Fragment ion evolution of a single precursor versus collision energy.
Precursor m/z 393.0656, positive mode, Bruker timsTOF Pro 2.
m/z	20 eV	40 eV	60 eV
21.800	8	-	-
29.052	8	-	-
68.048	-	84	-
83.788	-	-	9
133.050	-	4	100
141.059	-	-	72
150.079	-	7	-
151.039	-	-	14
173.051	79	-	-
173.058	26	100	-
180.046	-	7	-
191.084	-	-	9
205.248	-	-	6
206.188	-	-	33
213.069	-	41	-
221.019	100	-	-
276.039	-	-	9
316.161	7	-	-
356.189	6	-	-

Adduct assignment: [M+H]+
Annotated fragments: 213.069 C9H13N2O2S+; 173.058 C9H8F3+
What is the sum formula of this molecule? C16H16ClF3N2O2S
Output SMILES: CC(NCc1ccc(S(N)(=O)=O)c(Cl)c1)c1cccc(C(F)(F)F)c1
